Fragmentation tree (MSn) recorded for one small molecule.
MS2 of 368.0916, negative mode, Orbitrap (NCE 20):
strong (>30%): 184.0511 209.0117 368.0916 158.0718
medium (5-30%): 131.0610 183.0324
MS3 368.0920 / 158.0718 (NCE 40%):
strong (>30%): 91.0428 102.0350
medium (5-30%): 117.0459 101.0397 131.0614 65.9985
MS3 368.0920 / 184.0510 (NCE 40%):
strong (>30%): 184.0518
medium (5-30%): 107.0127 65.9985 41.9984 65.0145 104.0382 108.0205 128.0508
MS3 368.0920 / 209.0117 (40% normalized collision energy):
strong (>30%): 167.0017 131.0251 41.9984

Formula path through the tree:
C18H15ClN5O2-, minus C9H7ClN2O2 gives C9H8N3-
C18H15ClN5O2-, minus C8H9ClN2O gives C10H6N3O-
C18H15ClN5O2-, minus C9H9N3 gives C9H6ClN2O2-
1. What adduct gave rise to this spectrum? [M-H]-
2. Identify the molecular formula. C18H16ClN5O2
3. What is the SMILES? N(C(=O)Cc1cnn(-c2ccccc2)n1)c1ccc(Cl)c(NC(C)=O)c1
